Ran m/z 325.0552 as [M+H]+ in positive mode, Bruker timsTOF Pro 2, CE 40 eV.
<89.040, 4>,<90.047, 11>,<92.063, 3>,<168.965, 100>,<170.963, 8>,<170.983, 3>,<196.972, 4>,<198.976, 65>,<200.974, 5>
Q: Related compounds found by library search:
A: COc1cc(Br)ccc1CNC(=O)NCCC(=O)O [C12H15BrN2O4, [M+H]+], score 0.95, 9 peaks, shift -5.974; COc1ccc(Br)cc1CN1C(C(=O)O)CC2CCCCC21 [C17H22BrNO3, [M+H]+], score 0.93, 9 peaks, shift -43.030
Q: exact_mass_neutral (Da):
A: 324.0473
Q: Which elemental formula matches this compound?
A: C14H17BrN2O2
Q: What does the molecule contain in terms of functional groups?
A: methoxy; urea; benzene ring; aryl bromide
Q: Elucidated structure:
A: COc1cc(Br)ccc1CNC(=O)N1CC2(CC2)C1
Q: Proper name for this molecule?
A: N-[(4-bromo-2-methoxyphenyl)methyl]-5-azaspiro[2.3]hexane-5-carboxamide
